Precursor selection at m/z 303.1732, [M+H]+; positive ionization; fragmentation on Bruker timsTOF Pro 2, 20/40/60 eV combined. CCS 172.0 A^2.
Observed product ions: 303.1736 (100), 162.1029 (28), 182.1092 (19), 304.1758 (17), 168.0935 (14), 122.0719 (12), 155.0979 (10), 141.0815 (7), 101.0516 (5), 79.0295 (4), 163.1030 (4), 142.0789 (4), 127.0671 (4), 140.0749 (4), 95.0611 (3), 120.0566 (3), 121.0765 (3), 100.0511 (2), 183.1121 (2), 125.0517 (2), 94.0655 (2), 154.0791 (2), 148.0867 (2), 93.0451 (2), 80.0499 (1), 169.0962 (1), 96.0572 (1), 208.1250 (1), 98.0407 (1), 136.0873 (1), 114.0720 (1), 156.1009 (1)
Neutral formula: C15H19FN6
Suggested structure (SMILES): Cc1nc(C)c(F)c(N2CCN(c3cnccn3)C(C)C2)n1
